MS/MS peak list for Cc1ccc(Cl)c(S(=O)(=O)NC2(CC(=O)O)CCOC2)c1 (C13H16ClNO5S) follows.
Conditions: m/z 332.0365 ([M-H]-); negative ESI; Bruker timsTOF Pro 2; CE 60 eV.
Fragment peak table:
m/z: 77.9657; Int: 100 / m/z: 79.9805; Int: 7 / m/z: 103.0410; Int: 3 / m/z: 103.0429; Int: 2 / m/z: 104.0511; Int: 41 / m/z: 140.0268; Int: 11 / m/z: 203.9901; Int: 9
CCS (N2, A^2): 168.3
